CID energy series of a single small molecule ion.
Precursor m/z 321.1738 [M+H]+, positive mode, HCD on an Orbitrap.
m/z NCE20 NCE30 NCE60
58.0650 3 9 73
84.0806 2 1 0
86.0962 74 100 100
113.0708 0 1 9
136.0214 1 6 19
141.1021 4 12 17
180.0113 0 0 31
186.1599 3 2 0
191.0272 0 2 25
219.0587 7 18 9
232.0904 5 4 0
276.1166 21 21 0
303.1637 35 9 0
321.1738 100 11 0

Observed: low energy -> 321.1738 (C16H25N4OS+) base peak; high energy -> 86.0962 (C5H12N+) base peak.
1. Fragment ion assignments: 303.1637 C16H23N4S+, 276.1166 C14H18N3OS+, 219.0587 C11H11N2OS+, 191.0272 C9H7N2OS+, 141.1021 C7H13N2O+, 136.0214 C7H6NS+, 86.0962 C5H12N+, 58.0650 C3H8N+
2. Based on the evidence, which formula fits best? C16H24N4OS
3. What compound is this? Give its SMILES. CN(C)CCCNCCCNC(=O)c1nc2ccccc2s1
